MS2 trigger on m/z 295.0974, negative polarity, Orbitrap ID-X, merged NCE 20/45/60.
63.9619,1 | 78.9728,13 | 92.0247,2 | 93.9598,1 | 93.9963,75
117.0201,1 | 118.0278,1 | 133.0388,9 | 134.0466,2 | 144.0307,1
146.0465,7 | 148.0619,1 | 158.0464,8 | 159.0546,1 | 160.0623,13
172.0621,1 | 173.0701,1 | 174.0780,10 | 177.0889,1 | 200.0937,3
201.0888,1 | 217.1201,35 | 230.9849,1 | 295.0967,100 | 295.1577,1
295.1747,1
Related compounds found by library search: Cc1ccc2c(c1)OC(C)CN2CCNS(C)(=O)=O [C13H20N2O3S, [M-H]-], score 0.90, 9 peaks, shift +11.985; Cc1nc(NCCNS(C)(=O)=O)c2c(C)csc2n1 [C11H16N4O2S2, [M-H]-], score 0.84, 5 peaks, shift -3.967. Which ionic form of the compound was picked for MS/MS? [M-H]-. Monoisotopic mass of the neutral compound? 296.1055. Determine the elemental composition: C11H16N6O2S. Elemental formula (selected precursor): C11H15N6O2S-. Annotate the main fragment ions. 217.1201 C10H13N6-; 174.0780 C8H8N5-; 160.0623 C7H6N5-; 158.0464 C7H4N5-; 146.0465 C6H4N5-; 133.0388 C5H3N5-; 93.9963 CH4NO2S-; 78.9728 HNO2S-. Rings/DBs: 7. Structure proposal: CC1CN(c2ncnc3nc[nH]c23)CCN1S(C)(=O)=O.
